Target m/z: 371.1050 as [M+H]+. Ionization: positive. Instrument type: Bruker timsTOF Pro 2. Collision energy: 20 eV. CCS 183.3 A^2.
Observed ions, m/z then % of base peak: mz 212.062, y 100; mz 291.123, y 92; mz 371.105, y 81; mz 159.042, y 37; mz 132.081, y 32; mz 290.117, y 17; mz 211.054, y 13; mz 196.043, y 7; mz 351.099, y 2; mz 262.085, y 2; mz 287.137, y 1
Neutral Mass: 370.0963
Formula: C17H17F3N2O2S
Precursor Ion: C17H18F3N2O2S+
Fragments: 291.123 C17H16F3N+, 290.117 C17H15F3N+, 196.043 C9H10NO2S+, 159.042 C8H6F3+, 132.081 C9H10N+
Smiles: NS(=O)(=O)c1ccc2c(c1)N(Cc1ccc(C(F)(F)F)cc1)CCC2
